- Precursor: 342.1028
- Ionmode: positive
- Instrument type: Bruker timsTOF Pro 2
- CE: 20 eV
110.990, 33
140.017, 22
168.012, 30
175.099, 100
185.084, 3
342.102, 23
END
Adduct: [M+H]+
Formula: C16H15N5O2S
Fragments: 175.099 C9H11N4+, 168.012 C7H6NO2S+, 140.017 C6H6NOS+, 110.990 C5H3OS+
Smiles: O=C(CNC(=O)c1ccsc1)Nc1cnn(Cc2ccncc2)c1
